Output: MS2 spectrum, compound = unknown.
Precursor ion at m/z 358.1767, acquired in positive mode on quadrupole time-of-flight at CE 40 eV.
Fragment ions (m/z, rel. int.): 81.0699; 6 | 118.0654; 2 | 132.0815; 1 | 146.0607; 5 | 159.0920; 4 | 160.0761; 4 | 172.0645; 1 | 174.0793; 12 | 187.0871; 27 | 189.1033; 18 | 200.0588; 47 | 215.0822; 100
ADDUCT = [M+H]+
FORMULA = C19H23N3O4
SMILES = COc1ccccc1-c1nn(C)cc1C(=O)NC1CCC(C(=O)O)CC1
